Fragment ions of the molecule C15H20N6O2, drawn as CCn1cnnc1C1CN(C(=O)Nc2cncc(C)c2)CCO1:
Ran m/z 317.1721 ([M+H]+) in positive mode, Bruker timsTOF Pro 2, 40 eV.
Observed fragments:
Large (30-100%)	135.056 [C7H7N2O+] 183.124 [C8H15N4O+]
Medium (5-30%)	86.061 [C4H8NO+] 98.072 [C4H8N3+] 112.087 [C5H10N3+]
Small (0-5%)	72.045 [C3H6NO+] 84.056 [C3H6N3+] 110.072 [C5H8N3+] 128.082 [C5H10N3O+] 154.098 [C7H12N3O+]
Collision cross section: 174.5
